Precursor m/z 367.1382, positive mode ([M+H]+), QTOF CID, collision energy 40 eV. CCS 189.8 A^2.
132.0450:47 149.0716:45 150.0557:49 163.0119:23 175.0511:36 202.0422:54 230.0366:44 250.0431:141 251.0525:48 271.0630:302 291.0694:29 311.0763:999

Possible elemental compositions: C12H20F6N4S (-1.0 ppm), C17H17F3N4O2 (+1.5 ppm), C9H22ClF3N8S (-5.3 ppm), C15H27Cl2F3O2 (-8.5 ppm), C16H25Cl2FN2O2 (+8.8 ppm); 101 CHNOPSFCl formulas within 10 ppm
Based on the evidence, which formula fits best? C17H17F3N4O2
Ion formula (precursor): C17H18F3N4O2+
Product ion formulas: 311.0763 C13H10F3N4O2+, 271.0630 C13H8FN4O2+, 251.0525 C11H6F3N4+, 175.0511 C9H7N2O2+
SMILES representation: Cc1nc2cc(NC(=O)c3cnn(C(C)(C)C)c3C(F)(F)F)ccc2o1
